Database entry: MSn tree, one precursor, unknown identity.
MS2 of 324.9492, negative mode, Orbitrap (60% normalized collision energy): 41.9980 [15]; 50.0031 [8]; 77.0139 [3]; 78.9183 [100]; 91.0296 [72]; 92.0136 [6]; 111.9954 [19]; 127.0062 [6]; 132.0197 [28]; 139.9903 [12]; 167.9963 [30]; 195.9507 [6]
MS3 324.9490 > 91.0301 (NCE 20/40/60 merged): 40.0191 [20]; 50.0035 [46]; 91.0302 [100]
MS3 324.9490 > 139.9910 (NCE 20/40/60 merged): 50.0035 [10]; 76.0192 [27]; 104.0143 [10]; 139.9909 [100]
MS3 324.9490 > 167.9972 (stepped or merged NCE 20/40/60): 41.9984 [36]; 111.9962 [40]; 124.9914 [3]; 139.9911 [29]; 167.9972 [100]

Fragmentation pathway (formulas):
C11H7BrClN4O- -(C6H4BrClN2O)-> C5H3N2-
C11H7BrClN4O- -(C5H4BrN)-> C6H3ClN3O-
Precursor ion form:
[M-H]-
Formula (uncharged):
C11H8BrClN4O
So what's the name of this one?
5-bromo-N'-(6-chloro-2-pyridinyl)nicotinohydrazide
Can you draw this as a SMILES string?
c1c(Br)cncc1C(=O)NNc1cccc(Cl)n1
